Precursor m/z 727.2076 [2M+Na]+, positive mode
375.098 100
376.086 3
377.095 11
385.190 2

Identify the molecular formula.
C16H20N2O5S
Which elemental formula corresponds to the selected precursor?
C32H40N4NaO10S2+
Instrument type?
Bruker timsTOF Pro 2
Collision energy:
stepped 20/40/60 eV
CCS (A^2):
269.2
